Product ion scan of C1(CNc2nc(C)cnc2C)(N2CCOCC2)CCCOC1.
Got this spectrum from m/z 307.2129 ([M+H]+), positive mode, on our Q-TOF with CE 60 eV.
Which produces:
  [107.061, 1.000] C6H7N2+
  [80.050, 0.447] C5H6N+
  [136.087, 0.344] C7H10N3+
  [100.077, 0.159] C5H10NO+
  [97.066, 0.129] C6H9O+
  [77.040, 0.068] C6H5+
  [79.055, 0.065] C6H7+
  [88.076, 0.052] C4H10NO+
  [70.066, 0.037] C4H8N+
  [109.076, 0.036] C6H9N2+
  [124.088, 0.029] C6H10N3+
  [95.061, 0.026] C5H7N2+
